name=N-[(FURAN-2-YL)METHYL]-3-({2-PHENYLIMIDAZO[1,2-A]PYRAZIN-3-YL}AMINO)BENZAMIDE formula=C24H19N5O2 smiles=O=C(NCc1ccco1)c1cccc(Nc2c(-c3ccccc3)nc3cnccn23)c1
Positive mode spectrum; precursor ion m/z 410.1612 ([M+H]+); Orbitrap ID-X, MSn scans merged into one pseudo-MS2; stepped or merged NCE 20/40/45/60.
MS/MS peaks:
strong (>30%): 81.033 97.039 184.087 410.161
medium (5-30%): 52.018 79.029 106.040 285.113
